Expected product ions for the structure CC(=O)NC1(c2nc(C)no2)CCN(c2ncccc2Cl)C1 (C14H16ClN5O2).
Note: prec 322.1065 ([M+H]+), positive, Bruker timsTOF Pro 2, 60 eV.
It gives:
strong (>30%): 111.995 [C5H3ClN+] 141.022 [C6H6ClN2+] 179.038 [C9H8ClN2+]
medium (5-30%): 83.024 [C3H3N2O+] 129.022 [C5H6ClN2+] 144.068 [C9H8N2+] 153.022 [C7H6ClN2+] 169.054 [C8H10ClN2+]
